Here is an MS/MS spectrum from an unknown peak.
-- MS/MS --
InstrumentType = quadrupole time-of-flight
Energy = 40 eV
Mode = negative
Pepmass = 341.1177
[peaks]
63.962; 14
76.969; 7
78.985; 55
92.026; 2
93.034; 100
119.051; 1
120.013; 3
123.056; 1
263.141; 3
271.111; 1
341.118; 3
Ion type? [M-H]-. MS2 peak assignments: 263.141 C14H19N2O3-; 120.013 C3H6NO2S-; 93.034 C6H5O-; 78.985 CH3O2S-; 76.969 CHO2S-; 63.962 O2S-. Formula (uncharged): C15H22N2O5S. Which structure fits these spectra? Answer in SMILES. C(CN1CCCN(S(C)(=O)=O)CC1)Oc1cccc(C(=O)O)c1.
